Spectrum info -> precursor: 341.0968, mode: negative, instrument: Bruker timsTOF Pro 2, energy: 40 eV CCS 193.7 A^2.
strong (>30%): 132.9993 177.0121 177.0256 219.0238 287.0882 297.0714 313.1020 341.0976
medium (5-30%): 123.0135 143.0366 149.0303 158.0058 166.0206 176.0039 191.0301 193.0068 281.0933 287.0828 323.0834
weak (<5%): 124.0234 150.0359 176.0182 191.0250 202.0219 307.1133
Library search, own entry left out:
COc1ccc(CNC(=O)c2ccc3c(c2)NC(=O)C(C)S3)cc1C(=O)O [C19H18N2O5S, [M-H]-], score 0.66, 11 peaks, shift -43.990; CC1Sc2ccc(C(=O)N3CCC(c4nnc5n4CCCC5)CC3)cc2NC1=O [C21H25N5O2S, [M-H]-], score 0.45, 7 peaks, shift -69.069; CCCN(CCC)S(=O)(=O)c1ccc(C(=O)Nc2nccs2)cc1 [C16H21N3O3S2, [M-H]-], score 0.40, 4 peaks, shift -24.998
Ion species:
[M-H]-
Which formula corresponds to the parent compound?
C18H18N2O3S
Precursor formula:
C18H17N2O3S-
Main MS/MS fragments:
313.1020 C17H17N2O2S-; 297.0714 C16H13N2O2S-; 287.0882 C15H15N2O2S-; 193.0068 C8H5N2O2S-; 177.0256 C9H7NOS-; 177.0121 C8H5N2OS-; 176.0039 C8H4N2OS-; 132.9993 C7H3NS-
Annotation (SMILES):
COc1ccc(CNC(=O)c2ccc3c(c2)NC(=O)C(C)S3)cc1
